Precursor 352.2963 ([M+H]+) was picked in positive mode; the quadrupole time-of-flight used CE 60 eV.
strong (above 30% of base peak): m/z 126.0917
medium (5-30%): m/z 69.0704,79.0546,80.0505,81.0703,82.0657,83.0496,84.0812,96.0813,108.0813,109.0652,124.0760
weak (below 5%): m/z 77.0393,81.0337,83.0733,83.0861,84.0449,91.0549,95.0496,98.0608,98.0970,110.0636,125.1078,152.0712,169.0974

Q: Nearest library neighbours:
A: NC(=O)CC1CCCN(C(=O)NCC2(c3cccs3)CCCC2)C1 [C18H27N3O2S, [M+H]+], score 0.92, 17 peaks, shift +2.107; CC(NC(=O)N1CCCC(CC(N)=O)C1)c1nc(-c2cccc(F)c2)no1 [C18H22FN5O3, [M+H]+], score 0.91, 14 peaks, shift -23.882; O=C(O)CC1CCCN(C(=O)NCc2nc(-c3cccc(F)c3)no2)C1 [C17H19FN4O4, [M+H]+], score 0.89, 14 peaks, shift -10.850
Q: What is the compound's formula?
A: C20H37N3O2
Q: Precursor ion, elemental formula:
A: C20H38N3O2+
Q: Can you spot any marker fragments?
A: 84.0812 = tetrahydropyridinium (piperidine type)
Q: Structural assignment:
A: CC(C)CNC(=O)N1CCCC(CC(=O)NC2CCCCCCC2)C1
Q: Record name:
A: 3-[(cyclooctylcarbamoyl)methyl]-N-(2-methylpropyl)piperidine-1-carboxamide
